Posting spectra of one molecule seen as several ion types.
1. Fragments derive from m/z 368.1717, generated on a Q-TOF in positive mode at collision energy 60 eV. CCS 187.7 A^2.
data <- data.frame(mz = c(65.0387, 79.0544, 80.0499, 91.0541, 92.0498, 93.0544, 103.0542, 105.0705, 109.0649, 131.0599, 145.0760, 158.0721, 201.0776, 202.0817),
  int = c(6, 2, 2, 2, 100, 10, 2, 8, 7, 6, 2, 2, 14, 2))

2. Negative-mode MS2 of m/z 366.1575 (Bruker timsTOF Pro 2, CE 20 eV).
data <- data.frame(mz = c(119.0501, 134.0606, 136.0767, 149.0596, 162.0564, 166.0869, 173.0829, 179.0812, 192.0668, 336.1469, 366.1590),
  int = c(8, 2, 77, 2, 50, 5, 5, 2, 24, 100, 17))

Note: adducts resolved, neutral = 367.1644 from 368.1717 as [M+H]+; 367.1648 from 366.1575 as [M-H]-.
Question: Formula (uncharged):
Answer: C19H21N5O3
Question: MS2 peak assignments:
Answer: from the [M-H]- precursor, 336.1469 C18H18N5O2-; 192.0668 C10H10NO3-; 162.0564 C9H8NO2-; 136.0767 C8H10NO-; 119.0501 C8H7O-
Question: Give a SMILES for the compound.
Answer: CC(CO)(NC(=O)Nc1ccn(Cc2ccccn2)n1)c1cccc(O)c1
